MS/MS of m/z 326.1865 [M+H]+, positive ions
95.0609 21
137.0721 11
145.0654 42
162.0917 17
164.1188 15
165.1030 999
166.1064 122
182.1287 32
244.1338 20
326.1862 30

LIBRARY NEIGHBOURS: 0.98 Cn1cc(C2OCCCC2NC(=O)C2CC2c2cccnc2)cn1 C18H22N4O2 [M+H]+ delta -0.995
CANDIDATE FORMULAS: C19H23N3O2 (+0.6 ppm), C17H28NO3P (-4.5 ppm), C14H23F4N3O (+4.6 ppm), C13H28ClN3O4 (+7.3 ppm), C17H22F3N3 (+8.1 ppm); 28 CHNOPSFCl formulas within 10 ppm
FORMULA: C19H23N3O2
FRAGMENTS: 182.1287 C9H16N3O+; 165.1030 C9H13N2O+; 145.0654 C10H9O+
SMILES: Cn1cc(C2OCCCC2NC(=O)C2CC2c2ccccc2)cn1
INSTRUMENT: Bruker timsTOF Pro 2
COLLISION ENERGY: 20 eV
CCS: 185.0
